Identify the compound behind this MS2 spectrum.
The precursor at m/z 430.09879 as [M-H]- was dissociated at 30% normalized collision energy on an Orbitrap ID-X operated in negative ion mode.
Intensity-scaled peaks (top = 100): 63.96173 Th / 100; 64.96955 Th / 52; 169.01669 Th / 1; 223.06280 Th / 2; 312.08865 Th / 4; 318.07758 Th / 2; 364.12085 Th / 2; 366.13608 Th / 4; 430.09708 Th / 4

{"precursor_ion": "C21H21ClN3O3S-", "neutral_losses": "O2S (sulfur dioxide) to 366.13608", "formula": "C21H22ClN3O3S", "groups": "amide, aniline nitrogen, sulfonamide, benzene ring, indole, aryl chloride", "smiles": "O=C(NCCc1c[nH]c2ccccc12)c1ccc(Cl)c(N2CCCCS2(=O)=O)c1"}
